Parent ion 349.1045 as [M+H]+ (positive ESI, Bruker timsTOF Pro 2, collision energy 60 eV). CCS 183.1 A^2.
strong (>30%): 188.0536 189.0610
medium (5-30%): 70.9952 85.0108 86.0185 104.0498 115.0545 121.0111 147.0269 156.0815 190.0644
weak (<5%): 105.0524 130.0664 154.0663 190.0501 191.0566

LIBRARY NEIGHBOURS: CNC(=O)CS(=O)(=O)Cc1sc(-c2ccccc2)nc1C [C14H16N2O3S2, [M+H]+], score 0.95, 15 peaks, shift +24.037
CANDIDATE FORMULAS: C13H17FN2O8 (+0.9 ppm), C17H20N2O2S2 (+1.7 ppm), C15H25O3PS2 (-3.0 ppm), C12H22ClFO8 (-4.3 ppm), C12H26FO4PS2 (-6.3 ppm); 106 CHNOPSFCl formulas within 10 ppm
FORMULA: C17H20N2O2S2
NAME: 2,2-dimethyl-4-[(4-methyl-2-phenyl-1,3-thiazol-5-yl)methanesulfonyl]butanenitrile
SMILES: c1(CS(=O)(=O)CCC(C)(C)C#N)sc(-c2ccccc2)nc1C
